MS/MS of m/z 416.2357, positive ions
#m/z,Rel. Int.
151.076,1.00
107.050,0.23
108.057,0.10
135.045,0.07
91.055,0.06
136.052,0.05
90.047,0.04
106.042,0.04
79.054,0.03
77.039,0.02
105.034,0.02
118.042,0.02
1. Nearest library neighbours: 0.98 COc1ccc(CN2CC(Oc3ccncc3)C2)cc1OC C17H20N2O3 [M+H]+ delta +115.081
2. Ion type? [M+H]+
3. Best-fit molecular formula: C23H30FN3O3
4. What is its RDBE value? 10
5. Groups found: amide, methoxy, tertiary amine, aniline nitrogen, benzene ring, piperazine, aryl fluoride
6. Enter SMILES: COc1ccc(CN(C)CCC(=O)N2CCN(c3ccc(F)cc3)CC2)cc1OC
7. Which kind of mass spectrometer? Bruker timsTOF Pro 2
8. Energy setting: 60 eV
9. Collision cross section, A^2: 203.7
